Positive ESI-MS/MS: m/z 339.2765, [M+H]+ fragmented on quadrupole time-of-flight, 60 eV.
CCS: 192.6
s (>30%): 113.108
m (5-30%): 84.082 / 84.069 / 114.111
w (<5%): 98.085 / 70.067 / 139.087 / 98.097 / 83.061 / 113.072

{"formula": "C18H34N4O2", "smiles": "CC(C(=O)N1CCCCCC1)N1CCN(C(=O)NC(C)(C)C)CC1"}
